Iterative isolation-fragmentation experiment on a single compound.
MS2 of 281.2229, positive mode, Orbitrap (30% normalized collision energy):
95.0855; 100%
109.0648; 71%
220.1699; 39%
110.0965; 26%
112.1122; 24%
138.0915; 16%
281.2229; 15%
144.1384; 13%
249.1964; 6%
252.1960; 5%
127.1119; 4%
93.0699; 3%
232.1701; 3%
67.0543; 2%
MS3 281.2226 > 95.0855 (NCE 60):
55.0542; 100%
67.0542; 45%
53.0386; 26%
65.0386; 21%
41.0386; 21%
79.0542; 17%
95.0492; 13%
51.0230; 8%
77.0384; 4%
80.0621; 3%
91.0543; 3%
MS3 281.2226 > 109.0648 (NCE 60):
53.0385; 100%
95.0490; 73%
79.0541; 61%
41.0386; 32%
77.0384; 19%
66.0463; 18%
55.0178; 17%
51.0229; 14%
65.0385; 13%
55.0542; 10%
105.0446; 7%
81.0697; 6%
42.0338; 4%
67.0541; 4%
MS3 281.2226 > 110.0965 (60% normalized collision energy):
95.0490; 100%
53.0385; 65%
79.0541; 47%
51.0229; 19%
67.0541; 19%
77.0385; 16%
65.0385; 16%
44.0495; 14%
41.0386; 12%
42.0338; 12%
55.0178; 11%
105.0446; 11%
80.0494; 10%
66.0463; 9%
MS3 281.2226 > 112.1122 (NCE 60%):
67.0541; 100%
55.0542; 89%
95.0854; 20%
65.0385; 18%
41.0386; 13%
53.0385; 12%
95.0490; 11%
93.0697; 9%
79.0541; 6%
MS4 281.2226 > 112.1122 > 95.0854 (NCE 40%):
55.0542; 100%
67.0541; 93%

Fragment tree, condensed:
C16H29N2O2+ -(C9H18N2O2)-> C7H11+
C16H29N2O2+ -(C9H20N2O)-> C7H9O+
C16H29N2O2+ -(C9H17NO2)-> C7H12N+
C16H29N2O2+ -(C9H15NO2)-> C7H14N+ -(H3N)-> C7H11+
Adduct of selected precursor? [M+H]+. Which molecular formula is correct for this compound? C16H28N2O2. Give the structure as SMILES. COC1CCC(CNC(=O)C2NCC23CCCC3)CC1.
